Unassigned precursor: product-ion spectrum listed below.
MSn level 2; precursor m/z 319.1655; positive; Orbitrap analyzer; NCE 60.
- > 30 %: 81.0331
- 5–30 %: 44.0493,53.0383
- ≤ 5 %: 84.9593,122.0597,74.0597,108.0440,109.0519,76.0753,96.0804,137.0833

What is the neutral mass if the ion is [M+H]+? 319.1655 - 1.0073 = 318.1582 Da.
The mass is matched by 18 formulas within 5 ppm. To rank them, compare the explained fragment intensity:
C17H22N2O4 +0.8 ppm, 97%
C10H22N8O2S -1.3 ppm, 97%
C14H23FN2O5 -2.8 ppm, 97%
Tie-break: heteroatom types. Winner C17H22N2O4 (+0.8 ppm, RDBE 8); runner-up C10H22N8O2S needs more element kinds.
Product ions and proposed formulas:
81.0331 C5H5O+, loss of C12H18N2O3
53.0383 C4H5+, loss of C13H18N2O4
44.0493 C2H6N+, loss of C15H17NO4
Fragment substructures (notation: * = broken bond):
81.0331 *Cc1ccoc1
The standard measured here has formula C17H22N2O4 and structure c1cocc1CN(CCOC)C(=O)Nc1ccc(OCC)cc1.
